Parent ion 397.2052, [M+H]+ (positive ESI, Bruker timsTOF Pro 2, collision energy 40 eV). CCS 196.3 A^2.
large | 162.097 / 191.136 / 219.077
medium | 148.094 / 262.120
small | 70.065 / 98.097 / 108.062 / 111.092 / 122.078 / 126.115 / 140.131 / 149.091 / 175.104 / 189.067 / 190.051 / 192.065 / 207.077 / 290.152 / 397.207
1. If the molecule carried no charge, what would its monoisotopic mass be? 396.1973
2. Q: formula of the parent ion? C19H27F2N4O3+
3. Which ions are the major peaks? 262.120 C13H16N3O3+; 219.077 C11H11N2O3+; 191.136 C9H17F2N2+; 162.097 C7H12F2N2+; 148.094 C7H12F2N+
4. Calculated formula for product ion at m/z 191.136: C9H17F2N2+
5. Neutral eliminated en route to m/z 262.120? C6H11F2N
6. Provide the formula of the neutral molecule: C19H26F2N4O3
7. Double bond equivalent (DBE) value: 8
8. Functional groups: methoxy; tertiary amine; benzene ring; piperazine; pyrimidine
9. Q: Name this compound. 2-{[4-(2,2-difluoroethyl)-3-ethylpiperazin-1-yl]methyl}-6,7-dimethoxy-3,4-dihydroquinazolin-4-one
10. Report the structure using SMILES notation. COc1cc2c(=O)[nH]c(CN3CCN(CC(F)F)C(CC)C3)nc2cc1OC
